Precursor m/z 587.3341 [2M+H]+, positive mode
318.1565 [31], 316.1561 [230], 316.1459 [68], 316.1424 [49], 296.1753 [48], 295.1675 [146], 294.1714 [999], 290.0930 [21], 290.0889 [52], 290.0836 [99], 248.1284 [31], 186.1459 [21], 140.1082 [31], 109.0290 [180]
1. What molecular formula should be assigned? C16H23NO4
2. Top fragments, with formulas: 294.1714 C16H24NO4+, 248.1284 C14H18NO3+, 140.1082 C8H14NO+, 109.0290 C6H5O2+
3. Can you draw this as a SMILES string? CCOC1CC(O)C12CCN(C(=O)c1ccoc1C)CC2
4. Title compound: 3-ethoxy-7-(2-methylfuran-3-carbonyl)-7-azaspiro[3.5]nonan-1-ol
5. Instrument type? Bruker timsTOF Pro 2
6. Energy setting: 40 eV
7. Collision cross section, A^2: 249.6
